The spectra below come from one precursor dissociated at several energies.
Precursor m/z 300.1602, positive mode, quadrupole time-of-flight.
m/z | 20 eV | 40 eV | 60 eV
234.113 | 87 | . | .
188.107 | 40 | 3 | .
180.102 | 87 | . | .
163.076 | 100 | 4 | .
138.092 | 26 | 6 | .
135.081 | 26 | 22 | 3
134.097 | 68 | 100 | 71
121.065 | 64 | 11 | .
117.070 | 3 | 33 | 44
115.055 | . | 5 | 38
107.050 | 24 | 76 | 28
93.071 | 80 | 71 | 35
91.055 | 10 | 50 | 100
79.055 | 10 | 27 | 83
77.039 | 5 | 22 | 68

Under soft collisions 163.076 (C10H11O2+) leads; under hard collisions 91.055 (C7H7+) leads.
Which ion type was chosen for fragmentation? [M+H]+. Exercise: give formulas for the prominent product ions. 234.113 C13H16NO3+; 188.107 C12H14NO+; 180.102 C10H14NO2+; 163.076 C10H11O2+; 138.092 C8H12NO+; 135.081 C9H11O+; 134.097 C9H12N+; 121.065 C8H9O+. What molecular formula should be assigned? C18H21NO3. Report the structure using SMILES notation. CCC(NC(=O)C1CC2C=CC1C2)(C(=O)O)c1ccccc1.
